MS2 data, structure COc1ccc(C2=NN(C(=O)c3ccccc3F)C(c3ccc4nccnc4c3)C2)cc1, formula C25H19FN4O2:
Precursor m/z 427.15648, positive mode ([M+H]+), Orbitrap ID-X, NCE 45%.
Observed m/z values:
122.03960 8 C7H5FN+
123.02360 100 C7H4FO+
134.05963 88 C8H8NO+
155.05989 24 C10H7N2+
175.04994 5 C9H7N2O2+
184.05025 45 C10H6N3O+
228.08209 4
245.09468 15
257.09454 5
271.08814 6 C15H12FN2O2+
273.09076 21
288.11322 73 C18H14N3O+
